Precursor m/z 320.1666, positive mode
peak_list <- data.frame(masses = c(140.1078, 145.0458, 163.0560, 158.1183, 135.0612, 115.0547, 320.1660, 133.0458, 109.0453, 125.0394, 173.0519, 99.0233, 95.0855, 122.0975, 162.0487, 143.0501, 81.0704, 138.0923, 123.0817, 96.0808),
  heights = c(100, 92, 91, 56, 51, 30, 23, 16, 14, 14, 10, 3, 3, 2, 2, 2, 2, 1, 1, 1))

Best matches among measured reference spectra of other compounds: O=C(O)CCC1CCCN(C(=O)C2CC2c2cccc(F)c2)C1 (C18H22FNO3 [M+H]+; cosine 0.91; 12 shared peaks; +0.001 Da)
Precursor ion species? [M+H]+
Which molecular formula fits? C18H22FNO3
For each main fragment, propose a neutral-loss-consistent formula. 163.0560 C10H8FO+; 158.1183 C8H16NO2+; 145.0458 C10H6F+; 140.1078 C8H14NO+; 135.0612 C9H8F+
Structure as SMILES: O=C(O)CCC1CCCCN1C(=O)C1CC1c1ccc(F)cc1
Instrument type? Bruker timsTOF Pro 2
Collision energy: stepped 20/40/60 eV
CCS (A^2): 175.4
